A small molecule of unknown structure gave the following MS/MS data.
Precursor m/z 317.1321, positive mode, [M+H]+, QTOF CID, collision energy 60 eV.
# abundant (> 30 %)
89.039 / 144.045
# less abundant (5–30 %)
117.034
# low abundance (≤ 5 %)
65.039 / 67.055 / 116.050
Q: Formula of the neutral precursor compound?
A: C17H20N2O2S
Q: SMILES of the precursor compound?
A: N(C(=O)c1cc2ccccc2c(=O)[nH]1)C1CCCC1SCC
